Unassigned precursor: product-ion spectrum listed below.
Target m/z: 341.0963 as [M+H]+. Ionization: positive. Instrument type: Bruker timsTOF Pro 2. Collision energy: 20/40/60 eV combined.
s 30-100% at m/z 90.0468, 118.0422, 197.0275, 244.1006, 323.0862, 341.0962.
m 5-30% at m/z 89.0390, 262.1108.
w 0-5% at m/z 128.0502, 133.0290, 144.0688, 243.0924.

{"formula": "C18H16N2O3S", "smiles": "CS(=O)(=O)Cc1ccc(C(=O)Nc2cccc3cccnc23)cc1"}
